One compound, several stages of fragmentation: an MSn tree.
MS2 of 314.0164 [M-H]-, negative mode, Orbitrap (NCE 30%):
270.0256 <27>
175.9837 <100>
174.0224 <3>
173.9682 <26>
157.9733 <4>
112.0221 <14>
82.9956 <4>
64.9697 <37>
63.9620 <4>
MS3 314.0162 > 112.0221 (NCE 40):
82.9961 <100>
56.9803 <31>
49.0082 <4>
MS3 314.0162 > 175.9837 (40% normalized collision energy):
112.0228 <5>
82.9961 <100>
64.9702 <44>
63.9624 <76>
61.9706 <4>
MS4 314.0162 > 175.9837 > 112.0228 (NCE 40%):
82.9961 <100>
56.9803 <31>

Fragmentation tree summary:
C12H12NO5S2- -(C7H6O5S)-> C5H6NS-
C12H12NO5S2- -(C7H6O3)-> C5H6NO2S2- -(O2S)-> C5H6NS-
Deduce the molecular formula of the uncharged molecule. C12H13NO5S2. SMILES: Cc1oc(C)c(S(=O)(=O)NCc2ccsc2)c1C(=O)O.
